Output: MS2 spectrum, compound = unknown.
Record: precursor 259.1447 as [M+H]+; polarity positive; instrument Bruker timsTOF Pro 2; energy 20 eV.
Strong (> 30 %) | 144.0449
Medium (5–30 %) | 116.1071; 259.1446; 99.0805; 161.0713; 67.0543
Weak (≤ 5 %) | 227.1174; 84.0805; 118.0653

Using [M+H]+, the arithmetic 259.1447 - 1.0073 gives 258.1374 Da for M.
At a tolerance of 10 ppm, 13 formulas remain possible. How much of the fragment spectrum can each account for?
C6H20FN6O2P +1.9 ppm, 96%
C15H18N2O2 +2.3 ppm, 100%
C8H15FN8O +8.3 ppm, 100%
Parsimony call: C15H18N2O2 (+2.3 ppm, RDBE 8) beats C8H15FN8O, which covers the fragments equally but needs more heteroatom kinds.
Consistent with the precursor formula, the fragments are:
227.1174 C14H15N2O+, loss of methanol (CH4O)
161.0713 C9H9N2O+, loss of C6H10O
144.0449 C9H6NO+, loss of C6H13NO
116.1071 C6H14NO+, loss of C9H5NO
99.0805 C6H11O+, loss of C9H8N2O
67.0543 C5H7+, loss of C10H12N2O2
Matched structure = N-(1-cyclopropyl-2-methoxyethyl)-1H-indole-3-carboxamide, C15H18N2O2, c12ccccc1c(C(=O)NC(COC)C1CC1)c[nH]2
Stereochemistry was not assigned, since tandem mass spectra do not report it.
